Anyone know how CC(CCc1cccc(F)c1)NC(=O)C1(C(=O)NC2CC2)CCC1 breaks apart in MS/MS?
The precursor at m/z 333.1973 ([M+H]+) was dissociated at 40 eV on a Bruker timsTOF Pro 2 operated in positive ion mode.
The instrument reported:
	98.061 [48%] <C5H8NO+>
	109.045 [100%] <C7H6F+>
	110.060 [10%] <C6H8NO+>
	138.055 [29%] <C7H8NO2+>
	138.092 [5%] <C8H12NO+>
	149.077 [7%] <C10H10F+>
	151.092 [8%] <C10H12F+>
	248.145 [5%] <C15H19FNO+>
Ion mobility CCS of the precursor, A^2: 173.0
